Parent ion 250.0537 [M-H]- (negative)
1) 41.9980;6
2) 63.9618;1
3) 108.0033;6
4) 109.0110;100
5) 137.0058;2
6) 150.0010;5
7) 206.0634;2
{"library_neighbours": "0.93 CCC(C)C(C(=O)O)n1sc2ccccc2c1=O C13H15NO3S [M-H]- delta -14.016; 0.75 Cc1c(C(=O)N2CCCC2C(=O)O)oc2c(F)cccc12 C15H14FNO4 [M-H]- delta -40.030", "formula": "C12H13NO3S", "precursor_ion": "C12H12NO3S-", "fragments": "150.0010 C7H4NOS-; 41.9980 CNO-", "diagnostic_ions": "41.9980 = cyanate", "smiles": "CC(C)C(C(=O)O)n1sc2ccccc2c1=O", "instrument": "Orbitrap ID-X", "collision_energy": "NCE 60"}
